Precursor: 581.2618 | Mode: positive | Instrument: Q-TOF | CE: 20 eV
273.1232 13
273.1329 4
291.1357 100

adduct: [2M+H]+
formula: C15H18N2O4
fragments: 291.1357 C15H19N2O4+, 273.1232 C15H17N2O3+
groups: carboxylic acid; amide; lactam; benzene ring
smiles: N1(CC)CCCN(C(=O)c2cccc(C(=O)O)c2)CC1=O
